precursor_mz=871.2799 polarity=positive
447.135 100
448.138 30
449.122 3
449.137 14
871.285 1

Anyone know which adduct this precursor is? [2M+Na]+. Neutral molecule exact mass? 424.1457. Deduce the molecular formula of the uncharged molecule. C23H24N2O4S. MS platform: Bruker timsTOF Pro 2. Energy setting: stepped 20/40/60 eV. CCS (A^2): 280.1.
